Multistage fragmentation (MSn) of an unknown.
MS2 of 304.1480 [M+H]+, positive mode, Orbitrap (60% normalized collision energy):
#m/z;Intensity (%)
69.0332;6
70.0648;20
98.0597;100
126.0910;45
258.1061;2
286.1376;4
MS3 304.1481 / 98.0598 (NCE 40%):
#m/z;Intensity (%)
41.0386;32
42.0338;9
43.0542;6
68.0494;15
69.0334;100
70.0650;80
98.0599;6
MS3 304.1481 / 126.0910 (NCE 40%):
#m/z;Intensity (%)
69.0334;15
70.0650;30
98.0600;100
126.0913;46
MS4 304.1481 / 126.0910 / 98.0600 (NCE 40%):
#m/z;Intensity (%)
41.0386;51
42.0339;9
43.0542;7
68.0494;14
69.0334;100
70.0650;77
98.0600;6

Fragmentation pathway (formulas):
C16H22N3OS+, minus C11H14N2S gives C5H8NO+
C16H22N3OS+, minus C9H10N2S gives C7H12NO+, minus C2H4 gives C5H8NO+
1. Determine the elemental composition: C16H21N3OS
2. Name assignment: 1-{3-[(4-ethyl-1,3-benzothiazol-2-yl)amino]propyl}pyrrolidin-2-one
3. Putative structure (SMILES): CCc1cccc2sc(NCCCN3CCCC3=O)nc12
